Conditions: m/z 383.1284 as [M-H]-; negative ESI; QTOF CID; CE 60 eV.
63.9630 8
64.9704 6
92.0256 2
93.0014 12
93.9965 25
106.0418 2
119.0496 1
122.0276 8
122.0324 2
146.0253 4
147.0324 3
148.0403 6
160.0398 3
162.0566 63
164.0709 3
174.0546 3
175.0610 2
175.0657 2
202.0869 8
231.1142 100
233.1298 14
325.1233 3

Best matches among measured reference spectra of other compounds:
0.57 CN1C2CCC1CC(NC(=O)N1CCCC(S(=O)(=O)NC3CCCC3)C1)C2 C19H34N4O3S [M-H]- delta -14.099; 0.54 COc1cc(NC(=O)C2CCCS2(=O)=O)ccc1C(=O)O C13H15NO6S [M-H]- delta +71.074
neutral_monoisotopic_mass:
384.1355
Which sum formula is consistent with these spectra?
C17H24N2O6S
Assign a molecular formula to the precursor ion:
C17H23N2O6S-
Give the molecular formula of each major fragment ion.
233.1298 C13H17N2O2-; 231.1142 C13H15N2O2-; 162.0566 C9H8NO2-; 93.9965 CH4NO2S-; 93.0014 C2H5O2S-
Assigned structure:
CCS(=O)(=O)N(C)C1CCN(C(=O)c2cccc(OCC(=O)O)c2)CC1
Record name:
2-{3-[4-(N-methylethanesulfonamido)piperidine-1-carbonyl]phenoxy}acetic acid
